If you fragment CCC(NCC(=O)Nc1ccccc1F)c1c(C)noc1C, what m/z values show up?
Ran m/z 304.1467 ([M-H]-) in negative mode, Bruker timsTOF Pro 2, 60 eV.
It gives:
+++ > 30 %: 110.042 118.030. ++ 5–30 %: 90.038 120.049. + ≤ 5 %: 108.045 117.046 120.044.
Collision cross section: 172.2
